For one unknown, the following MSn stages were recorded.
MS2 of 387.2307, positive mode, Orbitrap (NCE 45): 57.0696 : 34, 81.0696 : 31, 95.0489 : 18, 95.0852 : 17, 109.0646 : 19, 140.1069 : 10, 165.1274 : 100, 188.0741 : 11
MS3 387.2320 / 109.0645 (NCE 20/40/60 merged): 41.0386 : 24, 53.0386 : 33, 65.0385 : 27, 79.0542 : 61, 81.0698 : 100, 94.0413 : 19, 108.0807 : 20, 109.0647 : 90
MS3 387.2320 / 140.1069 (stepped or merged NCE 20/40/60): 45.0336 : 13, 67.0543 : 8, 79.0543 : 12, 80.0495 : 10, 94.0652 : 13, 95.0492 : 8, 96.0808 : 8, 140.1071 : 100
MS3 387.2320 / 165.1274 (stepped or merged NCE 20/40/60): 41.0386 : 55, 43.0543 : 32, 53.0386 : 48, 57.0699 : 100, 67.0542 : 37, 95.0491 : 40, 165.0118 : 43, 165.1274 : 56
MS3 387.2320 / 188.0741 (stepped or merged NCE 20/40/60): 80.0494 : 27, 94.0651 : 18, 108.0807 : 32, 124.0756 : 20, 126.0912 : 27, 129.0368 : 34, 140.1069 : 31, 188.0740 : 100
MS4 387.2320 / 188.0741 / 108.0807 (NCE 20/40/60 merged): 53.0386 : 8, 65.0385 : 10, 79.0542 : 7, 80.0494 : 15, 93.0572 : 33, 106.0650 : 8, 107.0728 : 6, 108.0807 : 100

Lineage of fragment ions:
C19H35N2O4S+, minus C12H26N2O3S gives C7H9O+
C19H35N2O4S+, minus C11H21NO3S gives C8H14NO+
C19H35N2O4S+, minus C8H18N2O3S gives C11H17O+
C19H35N2O4S+, minus C11H21NO2 gives C8H14NO2S+, minus CH4O2S gives C7H10N+
adduct: [M+H]+
formula: C19H34N2O4S
smiles: CC(C)(C)CCC1(O)CC(C(=O)N2CCOC3(CCS(=N)(=O)CC3)C2)C1
